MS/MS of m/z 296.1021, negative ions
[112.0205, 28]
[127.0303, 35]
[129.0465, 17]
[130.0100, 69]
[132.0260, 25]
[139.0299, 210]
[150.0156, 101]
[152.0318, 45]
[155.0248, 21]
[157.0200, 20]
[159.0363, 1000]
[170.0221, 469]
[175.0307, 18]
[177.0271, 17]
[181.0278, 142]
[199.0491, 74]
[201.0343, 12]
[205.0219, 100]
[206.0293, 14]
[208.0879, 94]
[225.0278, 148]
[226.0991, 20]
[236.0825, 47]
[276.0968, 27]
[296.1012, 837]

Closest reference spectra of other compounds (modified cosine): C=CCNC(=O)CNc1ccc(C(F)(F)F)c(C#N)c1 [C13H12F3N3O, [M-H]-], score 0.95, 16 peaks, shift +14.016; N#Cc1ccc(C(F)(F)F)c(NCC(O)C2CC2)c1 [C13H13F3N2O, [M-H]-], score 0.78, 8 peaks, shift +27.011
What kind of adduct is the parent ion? [M-H]-
Possible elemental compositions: C14H14F3N3O (+1.6 ppm), C11H24ClN3S2 (-2.2 ppm), C11H16ClN7O (-3.7 ppm), C8H19N5O5S (-4.4 ppm), C10H21Cl2N5O (-9.9 ppm); 33 CHNOPSFCl formulas within 10 ppm
Which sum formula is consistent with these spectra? C14H14F3N3O
Identify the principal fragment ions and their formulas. 225.0278 C10H4F3N2O-; 208.0879 C13H10N3-; 205.0219 C10H3F2N2O-; 199.0491 C9H6F3N2-; 170.0221 C8H3F3N-; 159.0363 C9H4FN2-; 150.0156 C8H2F2N-; 139.0299 C9H3N2-
SMILES: N#Cc1cc(NCC(=O)NCC2CC2)ccc1C(F)(F)F
Give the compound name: 2-{[3-cyano-4-(trifluoromethyl)phenyl]amino}-N-(cyclopropylmethyl)acetamide
Instrument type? Bruker timsTOF Pro 2
Collision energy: 20/40/60 eV combined
Collision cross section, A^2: 172.2
